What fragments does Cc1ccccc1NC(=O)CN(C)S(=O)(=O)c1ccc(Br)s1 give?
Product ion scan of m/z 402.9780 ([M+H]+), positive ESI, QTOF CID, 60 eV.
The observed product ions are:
148.906:100 160.906:82[C4H2BrS+] 116.934:48 224.868:43[C4H2BrO2S2+] 176.901:28 81.987:26[C4H2S+] 106.065:8[C7H8N+] 80.979:4[C4HS+] 91.054:3[C7H7+]
CCS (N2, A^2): 191.3
